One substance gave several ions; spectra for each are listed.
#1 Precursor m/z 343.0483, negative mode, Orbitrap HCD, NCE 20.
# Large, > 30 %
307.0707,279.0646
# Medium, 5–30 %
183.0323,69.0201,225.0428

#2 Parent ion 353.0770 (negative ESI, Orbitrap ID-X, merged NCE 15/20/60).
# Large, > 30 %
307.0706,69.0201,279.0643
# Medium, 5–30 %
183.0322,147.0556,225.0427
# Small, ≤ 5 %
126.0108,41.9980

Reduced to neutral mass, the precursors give 308.0789 from 343.0483 as [M+Cl]-; 308.0788 from 353.0770 as [M+HCOO]-.
FORMULA	C12H13ClN6O2
FRAGMENTS	from the [M+Cl]- precursor, 307.0707 C12H12ClN6O2-, 183.0323 C8H8ClN2O-, 69.0201 CHN4-
SMILES	CNC(=O)c1cc(NC(=O)CCn2cnnn2)ccc1Cl
